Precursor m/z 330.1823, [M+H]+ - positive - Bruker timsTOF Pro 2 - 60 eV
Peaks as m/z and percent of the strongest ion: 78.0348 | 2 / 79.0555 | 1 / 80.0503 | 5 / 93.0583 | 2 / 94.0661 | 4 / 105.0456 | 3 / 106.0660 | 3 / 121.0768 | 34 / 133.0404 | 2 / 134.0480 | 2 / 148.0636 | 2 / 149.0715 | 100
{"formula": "C18H23N3O3", "smiles": "C(C)c1ccc(C2COCCN2C(=O)Nc2ccc(C)nc2C)o1", "name": "N-(2,6-dimethylpyridin-3-yl)-3-(5-ethylfuran-2-yl)morpholine-4-carboxamide"}
